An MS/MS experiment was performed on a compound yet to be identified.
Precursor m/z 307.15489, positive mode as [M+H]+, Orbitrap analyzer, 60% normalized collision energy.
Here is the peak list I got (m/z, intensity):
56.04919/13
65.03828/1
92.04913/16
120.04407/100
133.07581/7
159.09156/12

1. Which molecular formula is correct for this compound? C18H18N4O
2. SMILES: Cc1nc2ccccc2n1C1CN(C(=O)Cc2cccnc2)C1
